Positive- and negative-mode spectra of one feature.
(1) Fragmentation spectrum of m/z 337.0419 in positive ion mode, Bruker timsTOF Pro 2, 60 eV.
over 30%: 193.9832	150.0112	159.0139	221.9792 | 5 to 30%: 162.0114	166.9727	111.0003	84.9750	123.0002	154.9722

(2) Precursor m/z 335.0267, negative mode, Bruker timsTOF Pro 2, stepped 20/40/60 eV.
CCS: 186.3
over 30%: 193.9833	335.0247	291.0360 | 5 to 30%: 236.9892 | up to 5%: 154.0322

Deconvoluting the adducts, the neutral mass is 336.0346 from 337.0419 as [M+H]+; 336.0340 from 335.0267 as [M-H]-.
{"formula": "C15H13ClN2O3S", "fragments": "from the [M-H]- precursor, 291.0360 C14H12ClN2OS-; 236.9892 C10H6ClN2OS-; 193.9833 C9H5ClNS-", "name": "1-[2-(2-chlorophenyl)-1,3-thiazole-4-carbonyl]pyrrolidine-3-carboxylic acid", "smiles": "C(=O)(O)C1CCN(C(=O)c2csc(-c3ccccc3Cl)n2)C1"}
